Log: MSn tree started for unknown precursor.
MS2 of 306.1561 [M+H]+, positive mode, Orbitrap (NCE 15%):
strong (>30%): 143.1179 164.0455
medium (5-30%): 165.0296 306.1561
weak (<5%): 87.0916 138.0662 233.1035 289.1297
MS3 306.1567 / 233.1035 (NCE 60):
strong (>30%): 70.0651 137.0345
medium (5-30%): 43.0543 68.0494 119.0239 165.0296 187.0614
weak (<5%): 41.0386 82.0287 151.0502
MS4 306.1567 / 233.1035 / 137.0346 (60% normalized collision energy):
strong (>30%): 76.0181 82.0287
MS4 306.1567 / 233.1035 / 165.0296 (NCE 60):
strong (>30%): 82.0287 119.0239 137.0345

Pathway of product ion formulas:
C14H20N5O3+, minus C3H7NO gives C11H13N4O2+, minus C5H8N2 gives C6H5N2O2+
Formula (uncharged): C14H19N5O3
Structure, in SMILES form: O=C(Nc1ccc(C(N)=O)nc1)NC1CCN(C(=O)CC)C1
